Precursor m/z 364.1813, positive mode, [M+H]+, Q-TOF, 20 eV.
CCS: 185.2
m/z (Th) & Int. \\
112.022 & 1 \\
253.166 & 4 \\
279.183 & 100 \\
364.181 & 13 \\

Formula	C17H25N5O2S
Smiles	CC(C)c1noc(CCC(=O)N2CCN(C(C)c3nccs3)CC2)n1
Name	3-[3-(propan-2-yl)-1,2,4-oxadiazol-5-yl]-1-{4-[1-(1,3-thiazol-2-yl)ethyl]piperazin-1-yl}propan-1-one
